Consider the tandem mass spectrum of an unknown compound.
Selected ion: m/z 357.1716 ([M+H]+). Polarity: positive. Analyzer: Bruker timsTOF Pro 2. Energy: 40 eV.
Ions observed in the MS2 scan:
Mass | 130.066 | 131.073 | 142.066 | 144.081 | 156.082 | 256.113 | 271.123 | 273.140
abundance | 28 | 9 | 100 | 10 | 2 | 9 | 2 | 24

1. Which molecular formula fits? C22H20N4O
2. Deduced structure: Cc1nnc(C2Cc3ccccc3CN2Cc2cccc3cccnc23)o1
